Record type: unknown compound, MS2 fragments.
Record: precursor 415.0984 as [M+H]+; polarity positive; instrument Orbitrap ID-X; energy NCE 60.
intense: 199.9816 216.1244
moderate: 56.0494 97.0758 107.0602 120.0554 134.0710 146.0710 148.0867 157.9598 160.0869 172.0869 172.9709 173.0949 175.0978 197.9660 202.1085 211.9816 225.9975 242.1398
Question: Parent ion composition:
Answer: C17H20BrN8+
Question: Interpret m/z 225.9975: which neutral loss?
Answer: C9H11N5
Question: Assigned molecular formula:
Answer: C17H19BrN8
Question: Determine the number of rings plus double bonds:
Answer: 12
Question: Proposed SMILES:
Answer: Cc1cc(C)n(-c2ccc(N3CCN(c4ncc(Br)cn4)CC3)nn2)n1
